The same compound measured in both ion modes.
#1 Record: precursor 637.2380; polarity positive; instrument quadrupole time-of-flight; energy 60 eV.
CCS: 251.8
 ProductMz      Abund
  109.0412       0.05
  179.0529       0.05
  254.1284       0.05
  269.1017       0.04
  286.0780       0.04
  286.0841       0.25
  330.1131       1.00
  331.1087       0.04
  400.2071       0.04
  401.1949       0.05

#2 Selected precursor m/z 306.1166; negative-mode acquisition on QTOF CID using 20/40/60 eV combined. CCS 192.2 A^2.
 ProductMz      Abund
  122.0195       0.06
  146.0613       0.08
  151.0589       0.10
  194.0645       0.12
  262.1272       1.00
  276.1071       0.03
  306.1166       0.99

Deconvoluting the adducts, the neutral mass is 307.1244 from 637.2380 as [2M+Na]+, 307.1239 from 306.1166 as [M-H]-.
- Formula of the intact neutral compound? C16H21NO3S
- Major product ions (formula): from the [2M+Na]+ precursor, 330.1131 C16H21NNaO3S+; 179.0529 C10H11OS+
- Putative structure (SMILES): c1cc(C(=O)N2CCC(C)(C(=O)O)C2)ccc1CSCC
